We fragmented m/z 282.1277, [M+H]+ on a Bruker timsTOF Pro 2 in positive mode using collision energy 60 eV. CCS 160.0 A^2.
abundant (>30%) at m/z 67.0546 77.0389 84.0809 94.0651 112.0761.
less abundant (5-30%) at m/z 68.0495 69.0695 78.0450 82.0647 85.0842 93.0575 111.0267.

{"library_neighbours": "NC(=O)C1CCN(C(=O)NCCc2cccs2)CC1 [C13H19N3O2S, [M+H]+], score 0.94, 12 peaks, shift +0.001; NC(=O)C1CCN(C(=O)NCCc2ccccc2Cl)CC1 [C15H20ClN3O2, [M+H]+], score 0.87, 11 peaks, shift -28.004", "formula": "C13H19N3O2S", "diagnostic_ions": "84.0809 = tetrahydropyridinium (piperidine type)", "smiles": "c1cscc1CCNC(=O)N1CCC(C(N)=O)CC1", "name": "N1-[2-(thiophen-3-yl)ethyl]piperidine-1,4-dicarboxamide"}
